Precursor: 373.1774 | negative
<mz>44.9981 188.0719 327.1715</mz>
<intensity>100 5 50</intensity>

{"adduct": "[M+HCOO]-", "neutral_mass": "328.1787", "candidate_formulas": "C10H26FN6O3P (+1.2 ppm), C14H27F3N2OS (-1.3 ppm), C13H30Cl2N4O (-1.4 ppm), C19H24N2O3 (+1.5 ppm), C16H28ClF3O (+3.4 ppm); 19 CHNOPSFCl formulas within 5 ppm", "formula": "C19H24N2O3", "name": "1-Cycloheptylcarbamoylmethyl-1H-indole-3-carboxylic acid methyl ester", "smiles": "COC(=O)c1cn(CC(=O)NC2CCCCCC2)c2ccccc12", "instrument": "Orbitrap ID-X", "collision_energy": "NCE 20%"}
